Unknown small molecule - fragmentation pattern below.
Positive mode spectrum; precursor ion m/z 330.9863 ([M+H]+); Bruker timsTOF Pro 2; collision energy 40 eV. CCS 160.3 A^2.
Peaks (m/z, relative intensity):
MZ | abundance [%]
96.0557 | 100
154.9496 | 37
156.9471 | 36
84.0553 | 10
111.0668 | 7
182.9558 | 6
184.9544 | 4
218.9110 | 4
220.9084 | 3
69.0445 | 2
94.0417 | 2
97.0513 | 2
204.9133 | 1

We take [M+H]+, so the intact neutral weighs 330.9863 - 1.0073 = 329.9790 Da.
The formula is C10H11BrN4O2S (+1.3 ppm, RDBE 7).
Main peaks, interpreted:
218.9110 C6H4BrO2S+, loss of C4H8N4
154.9496 C6H4Br+, loss of C4H8N4O2S
111.0668 C4H7N4+, loss of C6H5BrO2S
96.0557 C4H6N3+, loss of C6H6BrNO2S
84.0553 C3H6N3+, loss of C7H6BrNO2S
Each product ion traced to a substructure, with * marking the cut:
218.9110 *S(=O)(=O)c1ccccc1Br
154.9496 *c1ccccc1Br
111.0668 *NCc1ncnn1C
96.0557 *Cc1ncnn1C
The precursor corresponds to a C10H11BrN4O2S species with structure Cn1ncnc1CNS(=O)(=O)c1ccccc1Br.
